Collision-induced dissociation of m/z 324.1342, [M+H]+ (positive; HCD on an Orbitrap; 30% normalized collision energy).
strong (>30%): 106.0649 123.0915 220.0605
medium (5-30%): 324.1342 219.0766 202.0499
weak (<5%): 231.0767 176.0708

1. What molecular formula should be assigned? C18H17N3O3
2. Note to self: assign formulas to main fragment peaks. 219.0766 C11H11N2O3+; 123.0915 C7H11N2+; 106.0649 C7H8N+
3. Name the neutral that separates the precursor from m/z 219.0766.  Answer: C7H7N
4. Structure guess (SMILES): COc1ccc2c(=O)c(C(=O)NCCc3ccccn3)c[nH]c2c1
